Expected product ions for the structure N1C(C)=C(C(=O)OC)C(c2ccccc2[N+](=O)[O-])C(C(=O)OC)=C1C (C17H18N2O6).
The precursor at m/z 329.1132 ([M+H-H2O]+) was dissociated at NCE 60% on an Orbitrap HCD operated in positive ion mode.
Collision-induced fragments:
208.0758:999 224.0706:812[C14H10NO2+] 252.0655:750[C15H10NO3+] 284.0918:734[C16H14NO4+] 236.0706:486[C15H10NO2+] 180.0809:439 225.0785:387[C14H11NO2+] 196.0758:352
